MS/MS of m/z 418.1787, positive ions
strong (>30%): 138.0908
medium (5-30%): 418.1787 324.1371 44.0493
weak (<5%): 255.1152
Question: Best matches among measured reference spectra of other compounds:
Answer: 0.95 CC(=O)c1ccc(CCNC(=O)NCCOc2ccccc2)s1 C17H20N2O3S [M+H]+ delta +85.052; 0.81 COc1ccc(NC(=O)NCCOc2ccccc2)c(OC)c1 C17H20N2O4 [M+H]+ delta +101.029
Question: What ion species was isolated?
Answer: [M+H]+
Question: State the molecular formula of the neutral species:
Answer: C21H27N3O4S
Question: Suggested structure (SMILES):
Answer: C(CC)S(=O)(=O)N1CCc2ccc(NC(=O)NCCOc3ccccc3)cc2C1
Question: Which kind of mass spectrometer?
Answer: Orbitrap ID-X
Question: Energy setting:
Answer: NCE 20%
